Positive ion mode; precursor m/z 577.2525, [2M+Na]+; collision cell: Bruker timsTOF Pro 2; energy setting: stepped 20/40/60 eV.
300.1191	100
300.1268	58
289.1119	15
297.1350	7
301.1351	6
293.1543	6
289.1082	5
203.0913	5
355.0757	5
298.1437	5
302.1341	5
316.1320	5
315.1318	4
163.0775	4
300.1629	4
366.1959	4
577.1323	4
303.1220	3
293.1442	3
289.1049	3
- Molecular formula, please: C15H19NO4
- Which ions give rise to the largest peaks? 300.1191 C15H19NNaO4+
- SMILES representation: Cc1ccc(C(=O)O)cc1NC(=O)CCC1CCCO1
